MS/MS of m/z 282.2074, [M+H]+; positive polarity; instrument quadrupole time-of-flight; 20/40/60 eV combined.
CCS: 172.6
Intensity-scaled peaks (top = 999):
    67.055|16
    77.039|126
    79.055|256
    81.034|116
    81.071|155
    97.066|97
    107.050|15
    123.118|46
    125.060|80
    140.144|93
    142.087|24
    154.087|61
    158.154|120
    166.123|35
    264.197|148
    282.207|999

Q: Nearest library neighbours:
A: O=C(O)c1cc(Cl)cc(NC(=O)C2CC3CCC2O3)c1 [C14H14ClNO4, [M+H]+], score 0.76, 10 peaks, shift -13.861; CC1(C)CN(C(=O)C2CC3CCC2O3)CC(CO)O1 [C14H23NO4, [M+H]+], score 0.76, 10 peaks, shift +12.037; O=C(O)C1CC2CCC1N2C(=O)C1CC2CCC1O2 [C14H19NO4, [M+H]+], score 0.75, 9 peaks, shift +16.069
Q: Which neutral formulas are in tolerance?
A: C9H27N7OS (+1.2 ppm), C16H27NO3 (+3.7 ppm), C11H25F2N5O (-9.2 ppm); 9 CHNOPSFCl formulas within 10 ppm
Q: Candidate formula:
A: C16H27NO3
Q: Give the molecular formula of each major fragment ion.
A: 264.197 C16H26NO2+, 81.071 C6H9+, 79.055 C6H7+
Q: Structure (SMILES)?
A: O=C(NCC(CO)C1CCCCC1)C1CC2CCC1O2
